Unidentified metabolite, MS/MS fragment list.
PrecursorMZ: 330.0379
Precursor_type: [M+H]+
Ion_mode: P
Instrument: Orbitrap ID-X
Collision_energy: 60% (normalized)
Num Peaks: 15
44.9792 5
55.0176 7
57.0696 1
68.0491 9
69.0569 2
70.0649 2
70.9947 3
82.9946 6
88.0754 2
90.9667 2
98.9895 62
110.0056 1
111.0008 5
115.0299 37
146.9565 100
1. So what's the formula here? C12H12FN3O3S2
2. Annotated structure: O=S(=O)(c1cccs1)N1CCC(Oc2ncc(F)cn2)C1
